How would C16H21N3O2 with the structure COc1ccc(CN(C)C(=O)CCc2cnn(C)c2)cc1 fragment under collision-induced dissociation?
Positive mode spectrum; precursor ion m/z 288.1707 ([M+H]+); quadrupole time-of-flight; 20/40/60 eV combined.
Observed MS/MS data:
mz,intensity,formula
77.0387,8,C6H5+
78.0464,6,C6H6+
91.0546,7,C7H7+
121.0654,100,C8H9O+
137.0715,5,C7H9N2O+
288.1711,10,C16H22N3O2+
CCS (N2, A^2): 164.5
